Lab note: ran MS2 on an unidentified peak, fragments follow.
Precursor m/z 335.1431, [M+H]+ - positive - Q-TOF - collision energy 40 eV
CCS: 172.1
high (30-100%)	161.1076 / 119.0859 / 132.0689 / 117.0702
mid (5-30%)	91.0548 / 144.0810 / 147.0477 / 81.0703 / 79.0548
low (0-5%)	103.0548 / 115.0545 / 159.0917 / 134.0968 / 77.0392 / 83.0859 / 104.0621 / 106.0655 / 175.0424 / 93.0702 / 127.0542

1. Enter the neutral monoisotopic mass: 334.1351
2. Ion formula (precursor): C17H23N2O3S+
3. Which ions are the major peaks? 161.1076 C10H13N2+; 132.0689 C8H8N2+; 119.0859 C9H11+; 117.0702 C9H9+; 91.0548 C7H7+
4. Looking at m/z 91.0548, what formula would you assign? C7H7+
5. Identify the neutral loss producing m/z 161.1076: C7H10O3S
6. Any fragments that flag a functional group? 91.0548 = benzyl/tropylium; 77.0392 = phenyl
7. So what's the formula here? C17H22N2O3S
8. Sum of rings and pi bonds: 8
9. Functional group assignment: benzene ring
10. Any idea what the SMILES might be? CCc1ccccc1Cc1noc(CC2CCCS(=O)(=O)C2)n1
11. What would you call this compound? 3-({3-[(2-ethylphenyl)methyl]-1,2,4-oxadiazol-5-yl}methyl)-1lambda6-thiane-1,1-dione
